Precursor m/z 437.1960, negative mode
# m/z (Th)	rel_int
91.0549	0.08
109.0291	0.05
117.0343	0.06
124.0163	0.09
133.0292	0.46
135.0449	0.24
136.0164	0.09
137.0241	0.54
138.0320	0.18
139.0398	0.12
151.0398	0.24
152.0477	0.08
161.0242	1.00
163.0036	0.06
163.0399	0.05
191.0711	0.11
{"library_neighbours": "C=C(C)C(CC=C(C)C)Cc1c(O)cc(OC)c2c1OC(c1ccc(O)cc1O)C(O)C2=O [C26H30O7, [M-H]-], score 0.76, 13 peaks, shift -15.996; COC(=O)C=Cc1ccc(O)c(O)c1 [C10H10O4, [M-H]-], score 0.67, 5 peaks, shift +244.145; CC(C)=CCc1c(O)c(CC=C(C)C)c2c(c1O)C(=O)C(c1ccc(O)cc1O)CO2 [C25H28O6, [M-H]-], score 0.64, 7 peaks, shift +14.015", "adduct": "[M-H]-", "candidate_formulas": "C15H34F3N4O3PS (-2.0 ppm), C26H30O6 (-2.2 ppm), C17H32F2N6OS2 (-3.3 ppm), C30H30OS (+3.5 ppm), C24H30ClF3N2 (-3.8 ppm); 75 CHNOPSFCl formulas within 5 ppm", "formula": "C26H30O6", "rdbe": "12", "smiles": "C=C(C)C(CC=C(C)C)Cc1c(O)cc(OC)c2c1OC(c1ccc(O)cc1O)CC2=O", "name": "Kurarinone", "main_family": "Fabaceae", "instrument": "Orbitrap ID-X", "collision_energy": "60% (normalized)"}
